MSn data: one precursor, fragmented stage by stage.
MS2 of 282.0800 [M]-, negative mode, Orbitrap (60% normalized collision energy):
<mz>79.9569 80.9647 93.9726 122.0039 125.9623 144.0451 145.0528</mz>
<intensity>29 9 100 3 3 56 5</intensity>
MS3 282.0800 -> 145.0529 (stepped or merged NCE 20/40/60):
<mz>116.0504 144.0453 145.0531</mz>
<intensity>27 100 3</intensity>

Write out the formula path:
C13H16NO4S- -(C4H9O3S)-> C9H7NO-
{"formula": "C13H16NO4S+", "smiles": "c12ccc(OC)cc1ccc[n+]2CCCS(=O)(=O)O"}
